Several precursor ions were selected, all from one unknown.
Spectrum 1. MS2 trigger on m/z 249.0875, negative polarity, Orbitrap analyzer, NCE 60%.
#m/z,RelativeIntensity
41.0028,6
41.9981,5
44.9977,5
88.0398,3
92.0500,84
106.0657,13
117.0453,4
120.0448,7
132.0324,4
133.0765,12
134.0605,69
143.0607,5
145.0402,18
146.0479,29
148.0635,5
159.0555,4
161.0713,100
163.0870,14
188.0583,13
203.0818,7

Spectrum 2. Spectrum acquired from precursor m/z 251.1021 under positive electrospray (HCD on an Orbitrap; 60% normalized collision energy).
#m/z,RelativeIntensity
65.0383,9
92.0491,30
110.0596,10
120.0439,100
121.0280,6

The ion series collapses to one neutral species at 250.0948 from 249.0875 as [M-H]-; 250.0948 from 251.1021 as [M+H]+.
Q: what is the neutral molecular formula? C12H14N2O4
Determine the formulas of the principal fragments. from the [M+H]+ precursor, 120.0439 C7H6NO+, 92.0491 C6H6N+
Compound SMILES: CC(=O)Nc1ccc(C(=O)N(C)CC(=O)O)cc1
